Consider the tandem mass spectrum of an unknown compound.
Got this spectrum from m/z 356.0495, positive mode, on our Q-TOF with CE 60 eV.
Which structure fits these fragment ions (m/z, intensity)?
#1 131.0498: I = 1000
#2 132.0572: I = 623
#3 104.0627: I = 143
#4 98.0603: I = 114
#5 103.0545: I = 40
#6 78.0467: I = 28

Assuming [M+H]+, what neutral mass results? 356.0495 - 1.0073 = 355.0422 Da.
Allowing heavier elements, C15H18BrNO4 fits at +0.9 ppm (RDBE 7).
Product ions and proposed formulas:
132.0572 C9H8O+, loss of C6H11BrNO3
131.0498 C9H7O+, loss of C6H12BrNO3
104.0627 C8H8+, loss of C7H11BrNO4
103.0545 C8H7+, loss of C7H12BrNO4
98.0603 C5H8NO+, loss of C10H11BrO3
Solution: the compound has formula C15H18BrNO4 and SMILES O=C(NC1CCOc2c(Br)cccc21)C1(O)CCOCC1.
